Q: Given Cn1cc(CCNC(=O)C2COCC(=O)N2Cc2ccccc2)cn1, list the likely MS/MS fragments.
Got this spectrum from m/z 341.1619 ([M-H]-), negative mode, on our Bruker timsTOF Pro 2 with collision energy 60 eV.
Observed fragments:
{"mz": [77.0397, 91.0568, 104.0506, 116.0494, 128.0503, 130.0650, 131.0681, 132.0794, 132.0830, 132.0938, 152.0837], "int": [100, 5, 7, 21, 5, 8, 4, 10, 5, 4, 4]}
